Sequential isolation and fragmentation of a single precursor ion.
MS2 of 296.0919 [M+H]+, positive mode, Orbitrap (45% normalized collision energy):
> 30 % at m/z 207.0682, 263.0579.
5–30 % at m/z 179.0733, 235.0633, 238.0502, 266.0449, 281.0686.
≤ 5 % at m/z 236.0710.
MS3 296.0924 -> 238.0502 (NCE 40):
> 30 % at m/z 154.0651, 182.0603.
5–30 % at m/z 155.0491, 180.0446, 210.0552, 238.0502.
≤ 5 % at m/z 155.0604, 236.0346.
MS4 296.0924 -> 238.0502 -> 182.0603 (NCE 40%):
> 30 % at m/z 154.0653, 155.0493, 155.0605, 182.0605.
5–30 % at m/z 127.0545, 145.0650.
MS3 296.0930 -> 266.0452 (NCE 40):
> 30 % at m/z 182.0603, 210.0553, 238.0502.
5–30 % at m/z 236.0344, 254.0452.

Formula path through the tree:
C17H14NO4+ -(C3H6O)-> C14H8NO3+ -(C2O2)-> C12H8NO+
C17H14NO4+ -(C2H6)-> C15H8NO4+
{"formula": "C17H13NO4", "class": "Alkaloids and derivatives > Aristolactams", "np_class": "Alkaloids; Tyrosine alkaloids; Aporphine alkaloids", "smiles": "COc1c(OC)c(O)c2c3c(cc4ccccc42)NC(=O)c13", "name": "Piperolactam D"}
